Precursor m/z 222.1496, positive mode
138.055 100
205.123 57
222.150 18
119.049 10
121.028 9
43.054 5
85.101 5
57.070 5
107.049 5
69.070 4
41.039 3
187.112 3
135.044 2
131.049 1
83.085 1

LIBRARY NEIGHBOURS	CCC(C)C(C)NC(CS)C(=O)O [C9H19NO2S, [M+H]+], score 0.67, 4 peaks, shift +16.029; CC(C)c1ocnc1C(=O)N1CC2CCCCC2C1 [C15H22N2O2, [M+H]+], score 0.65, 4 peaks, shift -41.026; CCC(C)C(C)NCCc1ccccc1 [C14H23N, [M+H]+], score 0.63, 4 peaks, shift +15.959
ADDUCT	[M+H]+
NEUTRAL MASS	221.1416
CANDIDATE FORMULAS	C6H19N7S (+0.3 ppm), C10H20FNO3 (-1.8 ppm), C13H19NO2 (+3.4 ppm)
FORMULA	C13H19NO2
FRAGMENTS	205.123 C13H17O2+, 138.055 C7H8NO2+, 119.049 C8H7O+
CLASS	Phenol ethers
SMILES	CCCCCCOc1ccccc1C(N)=O
NAME	exalamide
INSTRUMENT	Orbitrap ID-X
COLLISION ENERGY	NCE 15
